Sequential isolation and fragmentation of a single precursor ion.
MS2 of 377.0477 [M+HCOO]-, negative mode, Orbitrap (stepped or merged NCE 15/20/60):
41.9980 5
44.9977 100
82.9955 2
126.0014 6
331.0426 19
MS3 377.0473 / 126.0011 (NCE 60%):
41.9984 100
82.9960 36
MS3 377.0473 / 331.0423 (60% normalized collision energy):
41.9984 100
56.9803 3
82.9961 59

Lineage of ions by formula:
C16H14ClN4O3S-, minus C11H10ClN3O2 gives C5H4NOS-
C16H14ClN4O3S-, minus CH2O2 gives C15H12ClN4OS-
{"formula": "C15H13ClN4OS", "smiles": "O=C(NCc1cn(Cc2ccccc2Cl)nn1)c1cccs1"}
